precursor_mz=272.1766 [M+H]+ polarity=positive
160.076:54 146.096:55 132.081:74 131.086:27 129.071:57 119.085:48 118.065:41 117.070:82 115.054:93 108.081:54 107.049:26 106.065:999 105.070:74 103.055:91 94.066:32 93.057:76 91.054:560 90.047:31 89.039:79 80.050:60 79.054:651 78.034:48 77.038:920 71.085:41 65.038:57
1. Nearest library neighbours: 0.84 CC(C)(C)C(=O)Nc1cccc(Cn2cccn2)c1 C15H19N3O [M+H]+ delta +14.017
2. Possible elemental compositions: C16H21N3O (+3.2 ppm), C11H21F4N3 (+8.0 ppm), C13H25N3OS (-9.3 ppm); 9 CHNOPSFCl formulas within 10 ppm
3. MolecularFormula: C16H21N3O
4. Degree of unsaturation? 8
5. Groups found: amide, benzene ring, pyrazole
6. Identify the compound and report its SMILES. CCC(CC)C(=O)Nc1cccc(Cn2cccn2)c1
7. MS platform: Bruker timsTOF Pro 2
8. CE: 60 eV
9. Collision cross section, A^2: 163.8
